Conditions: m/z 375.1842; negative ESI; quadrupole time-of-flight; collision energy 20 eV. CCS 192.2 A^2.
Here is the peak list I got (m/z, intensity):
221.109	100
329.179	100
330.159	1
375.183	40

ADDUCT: [M+HCOO]-
FORMULA: C18H23FN4O
FRAGMENTS: 329.179 C18H22FN4O-; 221.109 C12H14FN2O-
NEUTRAL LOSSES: CH2O2 (formic acid from the adduct) to 329.179
SMILES: Cn1nccc1CCNC(=O)NCC1(c2ccc(F)cc2)CCC1
NAME: 3-{[1-(4-fluorophenyl)cyclobutyl]methyl}-1-[2-(1-methyl-1H-pyrazol-5-yl)ethyl]urea
